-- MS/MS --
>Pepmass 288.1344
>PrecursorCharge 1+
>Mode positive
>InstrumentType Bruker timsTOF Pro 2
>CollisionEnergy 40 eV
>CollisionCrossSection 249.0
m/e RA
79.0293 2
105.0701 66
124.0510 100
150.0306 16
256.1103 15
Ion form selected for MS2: [M+H]+. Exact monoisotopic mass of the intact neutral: 287.1270. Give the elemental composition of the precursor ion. C15H18N3O3+. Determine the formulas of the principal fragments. 256.1103 C14H14N3O2+, 150.0306 C6H4N3O2+, 124.0510 C5H6N3O+, 105.0701 C8H9+. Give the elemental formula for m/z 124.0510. C5H6N3O+. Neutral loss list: CH4O (methanol) to 256.1103. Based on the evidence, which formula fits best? C15H17N3O3. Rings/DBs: 9. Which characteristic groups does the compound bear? ester; amide; methoxy; benzene ring; pyrazole. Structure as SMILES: COC(=O)c1cc(NC(=O)Cc2ccccc2C)n(C)n1. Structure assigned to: methyl 1-methyl-5-[2-(2-methylphenyl)acetamido]-1H-pyrazole-3-carboxylate.
